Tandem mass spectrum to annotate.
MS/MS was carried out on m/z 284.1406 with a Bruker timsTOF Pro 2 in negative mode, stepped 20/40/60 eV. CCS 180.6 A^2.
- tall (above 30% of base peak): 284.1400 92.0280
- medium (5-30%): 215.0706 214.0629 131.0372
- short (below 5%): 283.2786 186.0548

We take [M-H]-, so the intact neutral weighs 284.1406 + 1.0073 = 285.1479 Da.
Of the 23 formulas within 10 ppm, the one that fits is C16H19N3O2 (+0.5 ppm, RDBE 9).
Fragments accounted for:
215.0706 C11H9N3O2-, loss of C5H9
214.0629 C11H8N3O2-, loss of C5H10
131.0372 C8H5NO-, loss of C8H13N2O
Suggested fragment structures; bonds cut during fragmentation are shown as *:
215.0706 *Oc1ccc(C(=O)Nc2cnn(C)c2)cc1
214.0629 *Oc1ccc(C(=O)Nc2cnn(C)c2)cc1
Structure: Cn1cc(NC(=O)c2ccc(OC3CCCC3)cc2)cn1 (C16H19N3O2).
